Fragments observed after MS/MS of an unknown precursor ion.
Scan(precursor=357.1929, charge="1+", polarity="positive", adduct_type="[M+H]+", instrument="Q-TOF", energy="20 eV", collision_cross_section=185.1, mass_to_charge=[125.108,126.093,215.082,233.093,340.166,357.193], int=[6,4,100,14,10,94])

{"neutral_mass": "356.1848", "precursor_ion": "C19H25N4O3+", "fragments": "340.166 C19H22N3O3+; 215.082 C12H11N2O2+; 125.108 C7H13N2+", "neutral_losses": "H3N (ammonia) to 340.166", "formula": "C19H24N4O3", "rdbe": "10", "groups": "amide, methoxy, benzene ring, piperidine, pyrazole", "smiles": "C(N)(=O)C1CCC(C)N(C(=O)c2ccn(-c3cc(C)ccc3OC)n2)C1"}
